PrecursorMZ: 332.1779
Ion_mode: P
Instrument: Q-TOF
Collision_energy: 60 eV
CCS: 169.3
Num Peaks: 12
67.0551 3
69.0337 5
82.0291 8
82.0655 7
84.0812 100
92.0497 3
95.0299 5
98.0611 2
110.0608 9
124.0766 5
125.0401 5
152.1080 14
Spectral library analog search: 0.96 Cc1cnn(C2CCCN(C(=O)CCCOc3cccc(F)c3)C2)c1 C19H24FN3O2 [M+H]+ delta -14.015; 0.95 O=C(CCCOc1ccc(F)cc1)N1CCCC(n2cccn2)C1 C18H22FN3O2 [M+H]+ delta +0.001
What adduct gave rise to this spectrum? [M+H]+
Computed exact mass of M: 331.1696
Deduce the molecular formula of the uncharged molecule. C18H22FN3O2
Which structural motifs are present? amide; benzene ring; piperidine; pyrazole; aryl fluoride
Structural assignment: O=C(CCCOc1cccc(F)c1)N1CCCC(n2cccn2)C1
What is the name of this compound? 4-(3-fluorophenoxy)-1-[3-(1H-pyrazol-1-yl)piperidin-1-yl]butan-1-one
